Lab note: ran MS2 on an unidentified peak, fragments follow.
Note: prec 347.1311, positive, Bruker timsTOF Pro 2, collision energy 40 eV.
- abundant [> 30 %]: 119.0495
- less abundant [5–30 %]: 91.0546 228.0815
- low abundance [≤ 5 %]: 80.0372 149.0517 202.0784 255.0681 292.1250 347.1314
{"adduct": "[M+H]+", "fragments": "119.0495 C8H7O+; 91.0546 C7H7+", "formula": "C20H15FN4O", "groups": "amide; benzene ring; imidazole; pyrimidine; aryl fluoride", "smiles": "c1ccnc2nc(-c3ccc(F)cc3)c(NC(=O)c3ccc(C)cc3)n12"}
